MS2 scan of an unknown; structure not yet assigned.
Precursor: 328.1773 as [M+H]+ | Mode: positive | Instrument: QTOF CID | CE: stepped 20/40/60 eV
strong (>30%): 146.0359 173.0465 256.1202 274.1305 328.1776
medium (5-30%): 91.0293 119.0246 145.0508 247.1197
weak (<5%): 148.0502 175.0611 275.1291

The [M+H]+ assignment implies a neutral mass of 328.1773 - 1.0073 = 327.1700 Da.
We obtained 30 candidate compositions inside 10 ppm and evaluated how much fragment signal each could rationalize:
C17H21N5O2 +1.5 ppm, 99%
C15H26N3O3P -3.5 ppm, 85%
C12H22ClN9 +4.1 ppm, 96%
C10H26FN7S2 +7.7 ppm, 90%
C15H20F3N5 +9.0 ppm, 85%
Chosen: C17H21N5O2. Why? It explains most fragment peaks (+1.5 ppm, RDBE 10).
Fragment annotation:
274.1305 C13H16N5O2+, loss of C4H6
256.1202 C13H14N5O+, loss of C4H8O
175.0611 C8H7N4O+, loss of C9H15NO
173.0465 C8H5N4O+, loss of C9H17NO
145.0508 C7H5N4+, loss of C10H17NO2
119.0246 C6H3N2O+, loss of C11H19N3O
91.0293 C5H3N2+, loss of C12H19N3O2
Fragment-to-structure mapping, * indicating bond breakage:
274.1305 *OC1CCN(C(=O)c2ccc(-n3cncn3)nc2)CC1
256.1202 *C1CCN(C(=O)c2ccc(-n3cncn3)nc2)CC1
175.0611 *C(=O)c1ccc(-n2cncn2)nc1
173.0465 *C(=O)c1ccc(-n2cncn2)nc1
Confirmed: O=C(c1ccc(-n2cncn2)nc1)N1CCC(OCC2CC2)CC1 (C17H21N5O2).
